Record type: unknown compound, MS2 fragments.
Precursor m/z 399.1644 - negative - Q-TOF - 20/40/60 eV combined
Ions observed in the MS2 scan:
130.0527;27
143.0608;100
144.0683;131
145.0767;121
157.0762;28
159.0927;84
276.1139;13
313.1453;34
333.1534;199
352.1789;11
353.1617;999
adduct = [M+HCOO]-
neutral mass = 354.1667
precursor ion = C18H22F3N4O3-
fragments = 353.1617 C17H20F3N4O-, 333.1534 C17H19F2N4O-, 313.1453 C17H18FN4O-, 159.0927 C10H11N2-, 145.0767 C9H9N2-, 143.0608 C9H7N2-
formula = C17H21F3N4O
rdbe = 8
smiles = CCc1nc2ccccc2n1CC(=O)N1CC(N)CCC1C(F)(F)F
name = 1-[5-amino-2-(trifluoromethyl)piperidin-1-yl]-2-(2-ethyl-1H-1,3-benzodiazol-1-yl)ethan-1-one
